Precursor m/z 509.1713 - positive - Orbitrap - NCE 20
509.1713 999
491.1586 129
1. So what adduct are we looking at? [M+H]+
2. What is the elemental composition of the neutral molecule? C23H24N8O4S
3. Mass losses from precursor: H2O (water) to 491.1586
4. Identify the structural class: Diazines / Pyrimidines and pyrimidine derivatives
5. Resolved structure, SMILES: COc1ccc(-c2nc(N3CCOCC3)c3sc(CN(C)c4ncc(C(=O)NO)cn4)cc3n2)cn1
